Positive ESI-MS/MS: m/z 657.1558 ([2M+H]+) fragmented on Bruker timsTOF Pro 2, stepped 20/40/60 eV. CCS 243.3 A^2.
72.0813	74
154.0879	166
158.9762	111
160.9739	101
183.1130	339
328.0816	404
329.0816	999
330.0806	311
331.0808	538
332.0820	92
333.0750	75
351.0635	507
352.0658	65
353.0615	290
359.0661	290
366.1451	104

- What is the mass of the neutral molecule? 328.0745
- Provide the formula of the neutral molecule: C15H18Cl2N2O2
- MS2 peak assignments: 329.0816 C15H19Cl2N2O2+; 183.1130 C9H15N2O2+; 154.0879 C8H12NO2+
- Substructure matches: amide; lactam; benzene ring; aryl chloride
- Connectivity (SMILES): CC(C)(CNC(=O)C1CNC(=O)C1)c1c(Cl)cccc1Cl
